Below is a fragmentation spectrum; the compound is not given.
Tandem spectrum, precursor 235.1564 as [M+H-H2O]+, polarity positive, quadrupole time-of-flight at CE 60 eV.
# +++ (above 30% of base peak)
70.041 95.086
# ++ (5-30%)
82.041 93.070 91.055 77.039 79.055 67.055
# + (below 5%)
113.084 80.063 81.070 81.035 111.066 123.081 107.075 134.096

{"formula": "C12H20N4O2", "name": "2-(1-hydroxycyclohexyl)-N-methyl-N-[(4H-1,2,4-triazol-3-yl)methyl]acetamide", "smiles": "CN(Cc1nnc[nH]1)C(=O)CC1(O)CCCCC1"}
